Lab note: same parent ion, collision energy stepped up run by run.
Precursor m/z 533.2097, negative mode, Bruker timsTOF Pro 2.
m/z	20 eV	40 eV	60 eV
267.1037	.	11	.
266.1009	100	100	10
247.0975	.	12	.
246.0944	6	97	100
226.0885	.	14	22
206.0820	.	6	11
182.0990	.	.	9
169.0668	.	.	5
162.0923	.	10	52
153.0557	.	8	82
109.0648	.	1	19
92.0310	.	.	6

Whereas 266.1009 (C11H15F3NO3-) is the most intense fragment under gentle conditions, 246.0944 (C11H14F2NO3-) prevails under harsh ones.
1. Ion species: [2M-H]-
2. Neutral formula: C11H16F3NO3
3. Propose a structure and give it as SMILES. CN(CC(F)(F)F)C(=O)C1CCCC(C(=O)O)C1
